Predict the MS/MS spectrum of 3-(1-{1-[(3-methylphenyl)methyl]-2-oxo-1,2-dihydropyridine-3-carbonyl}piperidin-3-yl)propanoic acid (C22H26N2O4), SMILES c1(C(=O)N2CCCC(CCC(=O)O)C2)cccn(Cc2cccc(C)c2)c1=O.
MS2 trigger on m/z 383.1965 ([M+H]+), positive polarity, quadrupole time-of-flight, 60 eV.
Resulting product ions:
105.0707 100 C8H9+
79.0557 8 C6H7+
103.0552 7 C8H7+
77.0398 7 C6H5+
